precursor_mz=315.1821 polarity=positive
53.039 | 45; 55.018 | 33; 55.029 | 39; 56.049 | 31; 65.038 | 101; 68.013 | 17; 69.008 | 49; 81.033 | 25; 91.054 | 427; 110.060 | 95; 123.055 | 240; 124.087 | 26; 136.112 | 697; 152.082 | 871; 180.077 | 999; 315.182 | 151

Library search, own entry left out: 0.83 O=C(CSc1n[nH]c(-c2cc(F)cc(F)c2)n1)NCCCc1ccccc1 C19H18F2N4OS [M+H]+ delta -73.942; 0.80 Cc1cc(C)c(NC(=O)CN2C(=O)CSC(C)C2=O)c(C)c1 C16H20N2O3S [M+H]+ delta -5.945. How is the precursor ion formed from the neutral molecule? [M+H]+. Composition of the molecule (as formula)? C17H22N4O2. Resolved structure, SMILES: CCc1cc(=O)n(CC(=O)N(CC)Cc2ccccc2)c(N)n1. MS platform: Orbitrap ID-X, MSn scans merged into one pseudo-MS2. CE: NCE 15/20/30/40/60 merged.
